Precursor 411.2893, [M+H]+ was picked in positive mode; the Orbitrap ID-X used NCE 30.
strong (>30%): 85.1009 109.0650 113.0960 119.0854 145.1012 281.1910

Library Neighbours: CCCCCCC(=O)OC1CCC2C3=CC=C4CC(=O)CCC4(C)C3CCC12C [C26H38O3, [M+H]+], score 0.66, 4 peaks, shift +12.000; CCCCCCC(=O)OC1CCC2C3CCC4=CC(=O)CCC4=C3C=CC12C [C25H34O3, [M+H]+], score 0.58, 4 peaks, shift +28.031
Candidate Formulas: C27H38O3 (-0.2 ppm), C19H40ClFN4O2 (-0.9 ppm), C22H41F3OS (-2.4 ppm), C24H39FO4 (-3.0 ppm), C20H35FN6O2 (+3.6 ppm); 17 CHNOPSFCl formulas within 5 ppm
Formula: C27H38O3
Fragments: 281.1910 C20H25O+; 145.1012 C11H13+; 119.0854 C9H11+; 113.0960 C7H13O+; 109.0650 C7H9O+; 85.1009 C6H13+
Class: Lipids and lipid-like molecules > Steroids and steroid derivatives > Steroid esters
Groups: ester; ketone; alkyne; steroid-type tetracycle
Name: norethisteroneenanthate
Smiles: C(=O)(CCCCCC)OC1(C#C)CCC2C3CCC4=CC(=O)CCC4C3CCC21C
